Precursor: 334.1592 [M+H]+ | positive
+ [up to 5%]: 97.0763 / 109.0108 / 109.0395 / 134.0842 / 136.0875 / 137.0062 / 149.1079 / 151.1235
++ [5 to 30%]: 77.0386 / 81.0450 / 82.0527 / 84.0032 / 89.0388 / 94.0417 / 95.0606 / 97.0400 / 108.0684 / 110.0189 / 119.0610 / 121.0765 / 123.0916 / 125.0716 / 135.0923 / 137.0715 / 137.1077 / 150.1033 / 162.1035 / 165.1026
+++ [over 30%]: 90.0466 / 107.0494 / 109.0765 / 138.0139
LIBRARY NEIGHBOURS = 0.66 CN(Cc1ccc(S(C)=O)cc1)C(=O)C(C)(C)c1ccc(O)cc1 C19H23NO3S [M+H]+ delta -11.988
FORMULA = C17H23N3O2S
NAME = (2S,3S)-2-(1-ethyl-1H-imidazol-2-yl)-N-[(4-methanesulfinylphenyl)methyl]oxolan-3-amine
SMILES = CCn1ccnc1C1OCCC1NCc1ccc(S(C)=O)cc1
INSTRUMENT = Bruker timsTOF Pro 2
COLLISION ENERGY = 60 eV
CCS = 173.6
